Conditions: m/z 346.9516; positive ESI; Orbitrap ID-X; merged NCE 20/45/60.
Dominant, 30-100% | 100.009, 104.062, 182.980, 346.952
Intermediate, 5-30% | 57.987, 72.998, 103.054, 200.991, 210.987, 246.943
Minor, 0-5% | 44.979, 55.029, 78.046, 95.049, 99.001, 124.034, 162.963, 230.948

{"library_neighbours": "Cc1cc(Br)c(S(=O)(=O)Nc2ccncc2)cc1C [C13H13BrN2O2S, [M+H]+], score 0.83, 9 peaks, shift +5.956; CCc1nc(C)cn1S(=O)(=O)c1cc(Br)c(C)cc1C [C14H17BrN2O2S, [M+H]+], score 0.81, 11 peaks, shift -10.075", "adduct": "[M+H]+", "formula": "C11H11BrN2O2S2", "precursor_ion": "C11H12BrN2O2S2+", "fragments": "246.943 C8H8BrO2S+, 182.980 C8H8Br+, 104.062 C8H8+, 103.054 C8H7+, 100.009 C3H4N2S+", "rdbe": "7", "groups": "sulfonamide; benzene ring; thiazole; aryl bromide", "smiles": "c1cnc(NS(=O)(=O)c2cc(C)c(Br)cc2C)s1"}
